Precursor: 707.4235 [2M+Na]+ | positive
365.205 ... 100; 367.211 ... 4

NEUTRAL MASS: 342.2168
FORMULA: C18H26N6O
PRECURSOR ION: C36H52N12NaO2+
FRAGMENTS: 365.205 C18H26N6NaO+
INSTRUMENT: Bruker timsTOF Pro 2
COLLISION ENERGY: 40 eV
CCS: 272.9
